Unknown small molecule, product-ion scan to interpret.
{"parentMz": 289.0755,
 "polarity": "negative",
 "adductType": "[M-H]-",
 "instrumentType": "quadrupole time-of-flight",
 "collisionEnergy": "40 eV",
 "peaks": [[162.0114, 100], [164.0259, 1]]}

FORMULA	C15H15ClN2O2
SMILES	O=C(NC1CCCC1O)c1ccnc2cc(Cl)ccc12
